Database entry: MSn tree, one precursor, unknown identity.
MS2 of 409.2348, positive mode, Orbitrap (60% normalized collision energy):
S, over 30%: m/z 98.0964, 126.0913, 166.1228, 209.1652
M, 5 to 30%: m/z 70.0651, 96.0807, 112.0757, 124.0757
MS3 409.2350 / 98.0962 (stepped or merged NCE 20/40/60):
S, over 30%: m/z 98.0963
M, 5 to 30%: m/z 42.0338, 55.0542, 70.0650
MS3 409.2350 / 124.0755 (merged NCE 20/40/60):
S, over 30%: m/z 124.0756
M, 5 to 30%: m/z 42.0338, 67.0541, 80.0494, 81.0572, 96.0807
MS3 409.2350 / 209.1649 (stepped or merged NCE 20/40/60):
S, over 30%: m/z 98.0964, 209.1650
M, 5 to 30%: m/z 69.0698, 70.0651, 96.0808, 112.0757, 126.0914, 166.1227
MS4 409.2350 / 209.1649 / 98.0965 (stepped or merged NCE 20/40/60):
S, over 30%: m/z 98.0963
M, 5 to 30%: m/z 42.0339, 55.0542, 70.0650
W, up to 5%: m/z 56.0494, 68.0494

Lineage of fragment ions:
C22H29N6O2+, minus C16H17N5O2 gives C6H12N+
C22H29N6O2+, minus C15H19N5O gives C7H10NO+
C22H29N6O2+, minus C10H8N4O gives C12H21N2O+, minus C6H9NO gives C6H12N+
Adduct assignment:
[M+H]+
Formula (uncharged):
C22H28N6O2
Connectivity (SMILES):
Cn1c(=O)c2ccccc2n2c(CN3CCC(C(=O)N4CCCCC4)CC3)nnc12
